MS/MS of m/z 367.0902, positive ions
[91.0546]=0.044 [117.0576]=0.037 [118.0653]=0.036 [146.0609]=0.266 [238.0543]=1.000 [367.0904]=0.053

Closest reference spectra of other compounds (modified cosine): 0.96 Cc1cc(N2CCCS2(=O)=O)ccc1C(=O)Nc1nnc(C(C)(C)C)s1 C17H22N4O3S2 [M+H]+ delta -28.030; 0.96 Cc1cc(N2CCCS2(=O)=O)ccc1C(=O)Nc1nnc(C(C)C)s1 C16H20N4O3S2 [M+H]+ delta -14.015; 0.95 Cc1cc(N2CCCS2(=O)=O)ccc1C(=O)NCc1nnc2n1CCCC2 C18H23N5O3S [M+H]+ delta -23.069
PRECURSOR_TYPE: [M+H]+
Exact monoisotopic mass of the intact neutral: 366.0820
Possible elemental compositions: C15H18N4O3S2 (+2.4 ppm), C17H16ClF5O (+5.3 ppm), C10H18F3N2O7P (+7.0 ppm); 153 CHNOPSFCl formulas within 10 ppm
Which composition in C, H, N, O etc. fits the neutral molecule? C15H18N4O3S2
Formula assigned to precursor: C15H19N4O3S2+
Groups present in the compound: amide; aniline nitrogen; sulfonamide; benzene ring
Which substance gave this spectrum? 4-(1,1-dioxo-1lambda6,2-thiazolidin-2-yl)-N-(5-ethyl-1,3,4-thiadiazol-2-yl)-2-methylbenzamide
Can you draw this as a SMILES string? CCc1nnc(NC(=O)c2ccc(N3CCCS3(=O)=O)cc2C)s1
Which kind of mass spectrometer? Bruker timsTOF Pro 2
Which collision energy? stepped 20/40/60 eV
CCS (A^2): 192.3
